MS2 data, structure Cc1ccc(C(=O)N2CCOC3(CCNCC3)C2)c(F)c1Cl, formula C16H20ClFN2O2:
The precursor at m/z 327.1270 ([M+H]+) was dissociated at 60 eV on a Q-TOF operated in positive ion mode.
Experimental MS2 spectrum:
80.0500 30
81.0576 27
83.0299 30
96.0812 85
107.0297 215
116.9905 80
143.0063 856
170.0174 62
171.0012 999
